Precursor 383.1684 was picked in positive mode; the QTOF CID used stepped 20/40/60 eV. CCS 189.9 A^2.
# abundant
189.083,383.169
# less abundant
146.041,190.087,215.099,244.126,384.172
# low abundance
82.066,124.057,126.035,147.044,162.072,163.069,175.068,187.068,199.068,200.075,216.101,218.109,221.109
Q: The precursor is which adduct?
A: [M+H]+
Q: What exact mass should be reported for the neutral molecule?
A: 382.1605
Q: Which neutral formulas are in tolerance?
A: C21H20F2N4O (+1.6 ppm), C21H28F2S2 (+2.8 ppm), C13H24F6N4S (-3.8 ppm), C11H26F3N4O5P (+4.8 ppm); 97 CHNOPSFCl formulas within 10 ppm
Q: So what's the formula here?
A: C21H20F2N4O
Q: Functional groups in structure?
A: amide, tertiary amine, benzene ring, pyridine, piperazine, aryl fluoride
Q: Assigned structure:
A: O=C(CN1CCN(c2ccc3ccc(F)cc3n2)CC1)Nc1ccc(F)cc1
